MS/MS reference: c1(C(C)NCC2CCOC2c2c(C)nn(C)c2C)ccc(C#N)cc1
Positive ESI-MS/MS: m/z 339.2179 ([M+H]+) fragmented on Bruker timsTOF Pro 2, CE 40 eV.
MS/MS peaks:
103.055 9 C8H7+
111.093 26 C6H11N2+
123.092 3 C7H11N2+
130.066 100 C9H8N+
135.092 2 C8H11N2+
137.108 7 C8H13N2+
139.088 7 C7H11N2O+
150.115 4 C9H14N2+
151.124 11 C9H15N2+
159.093 3 C10H11N2+
163.124 4 C10H15N2+
165.102 2 C9H13N2O+
179.118 8 C10H15N2O+
181.134 48 C10H17N2O+
339.217 2 C20H27N4O+
